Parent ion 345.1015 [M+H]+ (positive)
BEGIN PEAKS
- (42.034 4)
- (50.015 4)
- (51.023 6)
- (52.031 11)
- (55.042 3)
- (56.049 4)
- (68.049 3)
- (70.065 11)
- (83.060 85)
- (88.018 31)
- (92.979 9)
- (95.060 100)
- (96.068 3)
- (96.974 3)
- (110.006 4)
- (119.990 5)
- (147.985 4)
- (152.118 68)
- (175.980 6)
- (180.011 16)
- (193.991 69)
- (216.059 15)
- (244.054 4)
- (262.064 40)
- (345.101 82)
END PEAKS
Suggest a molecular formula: C16H16N4O3S
Assigned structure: Cn1nccc1CN(C(=O)c1cc2scc(C(=O)O)c2[nH]1)C1CC1
Instrument: Orbitrap ID-X, MSn scans merged into one pseudo-MS2
Which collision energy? stepped or merged NCE 15/20/40/60
